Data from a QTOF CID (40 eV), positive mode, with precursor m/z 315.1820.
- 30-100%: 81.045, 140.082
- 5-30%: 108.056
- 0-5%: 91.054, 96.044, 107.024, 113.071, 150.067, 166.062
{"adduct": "[M+H]+", "formula": "C17H22N4O2", "smiles": "COCc1cc(NC(=O)NC(C)CCc2ccccc2)ncn1", "name": "3-[6-(methoxymethyl)pyrimidin-4-yl]-1-(4-phenylbutan-2-yl)urea"}
